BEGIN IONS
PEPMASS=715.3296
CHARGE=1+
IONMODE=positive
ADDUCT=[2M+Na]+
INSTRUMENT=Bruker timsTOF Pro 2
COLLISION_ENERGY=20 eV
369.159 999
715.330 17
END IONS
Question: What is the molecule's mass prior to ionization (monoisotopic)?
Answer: 346.1693
Question: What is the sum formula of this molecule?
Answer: C19H23FN2O3
Question: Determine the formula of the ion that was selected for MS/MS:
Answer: C38H46F2N4NaO6+
